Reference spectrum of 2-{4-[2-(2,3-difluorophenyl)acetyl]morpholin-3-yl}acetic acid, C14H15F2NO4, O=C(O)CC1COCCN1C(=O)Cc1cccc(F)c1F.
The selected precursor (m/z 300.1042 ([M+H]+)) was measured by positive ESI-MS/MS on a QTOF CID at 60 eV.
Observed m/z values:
- STRONG: 127.036 [C7H5F2+] 86.060 [C4H8NO+]
- MEDIUM: 101.020 107.030
CCS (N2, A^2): 160.2
